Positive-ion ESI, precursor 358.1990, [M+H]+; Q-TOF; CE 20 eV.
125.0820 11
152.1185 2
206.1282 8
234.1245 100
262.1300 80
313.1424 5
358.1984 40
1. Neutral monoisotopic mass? 357.1913
2. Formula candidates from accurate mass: C14H32NO7P (+0.2 ppm), C17H23N7O2 (+1.1 ppm), C12H26F3N7S (-1.5 ppm), C19H32ClNOS (+6.7 ppm), C17H28FN3O2S (+8.7 ppm); 43 CHNOPSFCl formulas within 10 ppm
3. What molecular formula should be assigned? C17H23N7O2
4. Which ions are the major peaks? 313.1424 C15H17N6O2+, 262.1300 C12H16N5O2+, 234.1245 C12H16N3O2+, 206.1282 C11H16N3O+, 125.0820 C5H9N4+
5. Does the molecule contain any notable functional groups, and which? amide, lactam, pyrazole
6. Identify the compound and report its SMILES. CCN1C(=O)CC(C(=O)N2CCn3cnnc3C2)C1c1cnn(C)c1C
